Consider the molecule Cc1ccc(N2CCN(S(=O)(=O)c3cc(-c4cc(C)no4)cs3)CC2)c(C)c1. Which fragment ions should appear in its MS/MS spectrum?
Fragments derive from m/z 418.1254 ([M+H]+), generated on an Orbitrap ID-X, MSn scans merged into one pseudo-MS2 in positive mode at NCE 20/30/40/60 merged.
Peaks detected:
strong (>30%): 148.1118 [C10H14N+] 190.1463 [C12H18N2+] 418.1249 [C20H24N3O3S2+]
medium (5-30%): 117.0572 [C8H7N+] 132.0807 [C9H10N+] 133.0885 [C9H11N+]
weak (<5%): 77.0385 [C6H5+] 79.0541 95.0490 103.0541 [C8H7+] 105.0698 [C8H9+] 118.0650 [C8H8N+]
